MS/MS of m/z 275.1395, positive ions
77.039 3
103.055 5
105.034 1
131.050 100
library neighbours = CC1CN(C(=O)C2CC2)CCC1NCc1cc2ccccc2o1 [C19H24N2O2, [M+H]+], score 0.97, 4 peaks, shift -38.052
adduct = [M+H]+
candidate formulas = C15H18N2O3 (+1.8 ppm), C11H22F3O2P (+4.6 ppm), C9H20F2N2O5 (-6.6 ppm), C8H15FN8O2 (+7.4 ppm); 18 CHNOPSFCl formulas within 10 ppm
formula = C15H18N2O3
precursor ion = C15H19N2O3+
smiles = CC1OCCN(Cc2cc3ccccc3o2)C1C(N)=O
instrument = Bruker timsTOF Pro 2
collision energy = 40 eV
ccs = 162.7
